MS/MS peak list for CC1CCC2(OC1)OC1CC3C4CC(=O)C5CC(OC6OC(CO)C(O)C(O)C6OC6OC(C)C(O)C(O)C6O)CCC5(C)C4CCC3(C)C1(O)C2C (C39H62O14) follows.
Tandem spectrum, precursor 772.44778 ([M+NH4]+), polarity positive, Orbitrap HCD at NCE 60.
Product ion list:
55.05397 9 C4H7+
57.03323 19 C3H5O+
69.03317 10 C4H5O+
71.04876 87 C4H7O+
81.06944 12 C6H9+
83.04874 16 C5H7O+
85.02799 100 C4H5O2+
95.08508 11 C7H11+
105.06953 9 C8H9+
107.08526 13 C8H11+
121.10114 8 C9H13+
129.05408 8 C6H9O3+
131.08542 8 C10H11+
135.11615 10 C10H15+
173.13249 8 C13H17+
211.14824 11 C16H19+
